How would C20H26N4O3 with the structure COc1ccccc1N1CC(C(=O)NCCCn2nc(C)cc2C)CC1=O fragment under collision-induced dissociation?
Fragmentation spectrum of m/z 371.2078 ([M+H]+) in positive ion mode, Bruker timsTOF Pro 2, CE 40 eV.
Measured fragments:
109.0769 / 4 "C6H9N2+", 112.0404 / 6 "C5H6NO2+", 120.0453 / 7 "C7H6NO+", 121.0532 / 22, 136.0767 / 100 "C8H10NO+",
137.1084 / 52 "C8H13N2+", 140.0716 / 33 "C7H10NO2+"
